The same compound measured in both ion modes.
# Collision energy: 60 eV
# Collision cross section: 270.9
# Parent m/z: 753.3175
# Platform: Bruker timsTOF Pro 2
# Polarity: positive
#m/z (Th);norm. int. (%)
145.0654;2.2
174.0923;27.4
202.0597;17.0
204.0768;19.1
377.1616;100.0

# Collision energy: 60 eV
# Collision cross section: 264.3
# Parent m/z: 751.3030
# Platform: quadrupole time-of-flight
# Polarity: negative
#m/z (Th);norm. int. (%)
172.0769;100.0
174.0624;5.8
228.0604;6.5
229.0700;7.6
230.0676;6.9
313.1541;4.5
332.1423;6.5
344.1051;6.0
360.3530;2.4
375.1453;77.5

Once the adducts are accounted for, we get 376.1551 from 753.3175 as [2M+H]+; 376.1551 from 751.3030 as [2M-H]-.
Q: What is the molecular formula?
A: C21H20N4O3
Q: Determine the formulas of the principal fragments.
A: from the [2M+H]+ precursor, 377.1616 C21H21N4O3+, 204.0768 C10H10N3O2+, 202.0597 C10H8N3O2+, 174.0923 C11H12NO+
Q: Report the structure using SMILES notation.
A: Cn1cc(-n2cc(C(=O)N3Cc4ccc(O)cc4C4(CC4)C3)ccc2=O)cn1
